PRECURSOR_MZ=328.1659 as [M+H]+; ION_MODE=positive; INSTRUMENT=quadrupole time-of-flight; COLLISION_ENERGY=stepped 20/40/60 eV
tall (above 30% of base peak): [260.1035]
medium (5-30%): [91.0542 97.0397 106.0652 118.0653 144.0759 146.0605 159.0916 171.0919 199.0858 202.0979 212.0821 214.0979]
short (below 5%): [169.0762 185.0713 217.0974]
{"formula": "C18H21N3O3", "groups": "amide, benzene ring, pyrimidine", "smiles": "Cc1cc(Oc2ncccn2)ccc1NC(=O)COC1CCCC1", "name": "2-(cyclopentyloxy)-N-[2-methyl-4-(pyrimidin-2-yloxy)phenyl]acetamide"}
